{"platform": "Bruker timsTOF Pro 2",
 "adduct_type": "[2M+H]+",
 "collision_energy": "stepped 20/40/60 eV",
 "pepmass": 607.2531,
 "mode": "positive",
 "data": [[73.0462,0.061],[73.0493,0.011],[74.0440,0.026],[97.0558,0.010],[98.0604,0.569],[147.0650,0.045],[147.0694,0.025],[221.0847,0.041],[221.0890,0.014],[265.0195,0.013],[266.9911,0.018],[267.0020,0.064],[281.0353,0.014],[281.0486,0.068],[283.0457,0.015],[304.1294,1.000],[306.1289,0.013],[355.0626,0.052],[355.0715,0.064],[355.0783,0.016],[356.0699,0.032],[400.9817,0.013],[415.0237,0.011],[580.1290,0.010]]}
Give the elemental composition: C15H17N3O4. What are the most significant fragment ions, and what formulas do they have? 304.1294 C15H18N3O4+, 98.0604 C5H8NO+. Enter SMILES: COc1cc(C#N)ccc1OCC(=O)NC1CC(=O)N(C)C1.
